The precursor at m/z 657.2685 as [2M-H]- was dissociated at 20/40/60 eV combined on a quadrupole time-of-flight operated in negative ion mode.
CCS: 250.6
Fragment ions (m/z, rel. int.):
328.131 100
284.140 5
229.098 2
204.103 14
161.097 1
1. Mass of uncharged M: 329.1376
2. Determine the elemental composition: C17H19N3O4
3. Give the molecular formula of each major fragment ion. 328.131 C17H18N3O4-; 284.140 C16H18N3O2-; 204.103 C12H14NO2-
4. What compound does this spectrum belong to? 2-[3-(4-phenyloxane-4-amido)-1H-pyrazol-1-yl]acetic acid
5. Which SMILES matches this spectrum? O=C(O)Cn1ccc(NC(=O)C2(c3ccccc3)CCOCC2)n1
